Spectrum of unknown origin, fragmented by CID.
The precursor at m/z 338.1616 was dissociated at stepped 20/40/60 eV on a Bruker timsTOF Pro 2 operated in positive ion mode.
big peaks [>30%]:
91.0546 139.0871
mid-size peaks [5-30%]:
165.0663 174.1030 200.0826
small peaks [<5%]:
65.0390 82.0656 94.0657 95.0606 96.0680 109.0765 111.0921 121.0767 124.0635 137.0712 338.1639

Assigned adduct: [M+H]+. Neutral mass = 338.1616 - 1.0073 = 337.1543 Da.
Formula: C18H19N5O2, +1.3 ppm, RDBE 12 (one of 38 candidates at 10 ppm).
Fragment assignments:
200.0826 C11H10N3O+, loss of C7H10N2O
174.1030 C10H12N3+, loss of C8H8N2O2
165.0663 C8H9N2O2+, loss of C10H11N3
139.0871 C7H11N2O+, loss of C11H9N3O
91.0546 C7H7+, loss of C11H13N5O2; benzyl/tropylium
Bond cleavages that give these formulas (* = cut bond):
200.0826 *C(=O)Nc1ccn(Cc2ccccc2)n1
174.1030 *Nc1ccn(Cc2ccccc2)n1
165.0663 *C(=O)Nc1c(C)ccn(C)c1=O
139.0871 *Nc1c(C)ccn(C)c1=O
Hit: 3-(1-benzyl-1H-pyrazol-3-yl)-1-(1,4-dimethyl-2-oxo-1,2-dihydropyridin-3-yl)urea, C18H19N5O2, O=c1c(NC(=O)Nc2ccn(Cc3ccccc3)n2)c(C)ccn1C
